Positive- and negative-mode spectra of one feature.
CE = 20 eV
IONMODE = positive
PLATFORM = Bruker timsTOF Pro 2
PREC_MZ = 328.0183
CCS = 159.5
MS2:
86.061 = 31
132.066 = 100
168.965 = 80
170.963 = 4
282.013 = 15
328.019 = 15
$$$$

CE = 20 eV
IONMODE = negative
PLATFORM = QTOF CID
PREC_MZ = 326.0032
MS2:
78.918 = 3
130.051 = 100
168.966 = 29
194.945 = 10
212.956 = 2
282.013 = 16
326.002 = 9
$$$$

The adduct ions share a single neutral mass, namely 327.0110 from 328.0183 as [M+H]+; 327.0105 from 326.0032 as [M-H]-.
FORMULA	C13H14BrNO4
FRAGMENTS	from the [M-H]- precursor, 282.013 C12H13BrNO2-; 194.945 C8H4BrO-; 168.966 C7H6Br-; 130.051 C5H8NO3-
SMILES	c1(CC(=O)N2CCOCC2C(=O)O)ccccc1Br
